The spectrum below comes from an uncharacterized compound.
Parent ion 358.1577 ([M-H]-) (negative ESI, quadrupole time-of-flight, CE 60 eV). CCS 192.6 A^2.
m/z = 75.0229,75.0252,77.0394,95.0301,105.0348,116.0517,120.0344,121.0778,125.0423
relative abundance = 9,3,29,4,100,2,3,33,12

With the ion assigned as [M-H]-, the free molecule has mass 358.1577 + 1.0073 = 359.1650.
Of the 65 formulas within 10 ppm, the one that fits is C19H22FN3O3 (+1.3 ppm, RDBE 10).
Product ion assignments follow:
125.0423 C7H6FO-, loss of C12H15N3O2
105.0348 C7H5O-, loss of C12H16FN3O2
95.0301 C6H4F-, loss of C13H17N3O3
77.0394 C6H5-, loss of C13H16FN3O3
75.0229 C6H3-, loss of C13H18FN3O3
Fragment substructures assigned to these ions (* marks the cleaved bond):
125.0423 *c1ccc(CO)c(F)c1
105.0348 *c1ccc(CO)c(*)c1
95.0301 *c1ccc(*)c(F)c1
The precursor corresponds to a C19H22FN3O3 species with structure O=C(NC1CCOC1c1cnn(CC2CC2)c1)c1ccc(CO)c(F)c1.
